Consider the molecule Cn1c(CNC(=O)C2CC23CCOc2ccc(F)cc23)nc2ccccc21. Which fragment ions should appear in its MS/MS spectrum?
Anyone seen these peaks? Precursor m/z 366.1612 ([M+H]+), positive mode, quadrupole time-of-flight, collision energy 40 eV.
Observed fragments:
strong (30-100%): [145.076 [C9H9N2+]]
medium (5-30%): [149.040 [C9H6FO+],149.077 [C10H10F+],162.048,162.103 [C9H12N3+],177.072 [C11H10FO+],205.067 [C12H10FO2+]]
weak (0-5%): [129.070,159.061 [C11H8F+],187.056 [C12H8FO+]]
Collision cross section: 191.8
